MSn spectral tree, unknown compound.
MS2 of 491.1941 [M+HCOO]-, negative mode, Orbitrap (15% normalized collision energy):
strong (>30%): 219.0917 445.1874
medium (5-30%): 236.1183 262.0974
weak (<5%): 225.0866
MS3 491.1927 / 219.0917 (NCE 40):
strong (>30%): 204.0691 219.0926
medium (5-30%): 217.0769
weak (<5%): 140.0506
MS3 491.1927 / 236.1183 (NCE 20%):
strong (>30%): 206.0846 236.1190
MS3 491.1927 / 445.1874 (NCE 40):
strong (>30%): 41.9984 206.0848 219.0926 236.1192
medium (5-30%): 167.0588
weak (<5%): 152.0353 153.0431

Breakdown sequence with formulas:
C26H27N4O6-, minus C11H16N2O6 gives C15H11N2-
C26H27N4O6-, minus C11H13NO6 gives C15H14N3-
C26H27N4O6-, minus CH2O2 gives C25H25N4O4-
1. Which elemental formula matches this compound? C25H26N4O4
2. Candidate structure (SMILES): COc1cc(NC(=O)NCC(c2cccnc2)c2c[nH]c3ccccc23)cc(OC)c1OC
3. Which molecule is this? 1-[2-(1H-INDOL-3-YL)-2-(PYRIDIN-3-YL)ETHYL]-3-(3,4,5-TRIMETHOXYPHENYL)UREA
